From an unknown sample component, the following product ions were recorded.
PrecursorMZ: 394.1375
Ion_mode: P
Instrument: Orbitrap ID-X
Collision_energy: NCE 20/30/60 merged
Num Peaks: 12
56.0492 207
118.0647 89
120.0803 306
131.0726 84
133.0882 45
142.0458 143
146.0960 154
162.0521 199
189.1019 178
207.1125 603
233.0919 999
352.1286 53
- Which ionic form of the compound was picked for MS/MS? [M+H]+
- Formula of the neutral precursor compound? C19H18F3N3O3
- Which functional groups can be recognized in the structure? urea, carbamate, benzene ring, trifluoromethyl
- Which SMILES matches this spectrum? N1(c2ccc(C)cc2)CC(CNC(=O)Nc2ccccc2C(F)(F)F)OC1=O
